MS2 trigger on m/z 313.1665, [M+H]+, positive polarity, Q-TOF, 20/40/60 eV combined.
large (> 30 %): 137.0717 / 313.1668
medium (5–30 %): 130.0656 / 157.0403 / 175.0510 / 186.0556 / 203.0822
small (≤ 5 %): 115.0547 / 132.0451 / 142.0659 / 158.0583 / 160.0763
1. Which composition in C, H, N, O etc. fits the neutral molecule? C17H20N4O2
2. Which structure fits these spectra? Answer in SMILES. Cc1nn(C)c(C)c1C(=O)N1CCCc2c(C(N)=O)cccc21
